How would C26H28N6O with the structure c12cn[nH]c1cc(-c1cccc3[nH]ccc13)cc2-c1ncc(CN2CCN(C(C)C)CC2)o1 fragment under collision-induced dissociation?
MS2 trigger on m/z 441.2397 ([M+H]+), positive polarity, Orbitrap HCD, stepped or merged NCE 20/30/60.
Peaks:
**dominant [over 30%]** 285.1143	313.1087
**intermediate [5 to 30%]** 259.0982
**minor [up to 5%]** 127.1228	232.0873	258.0929
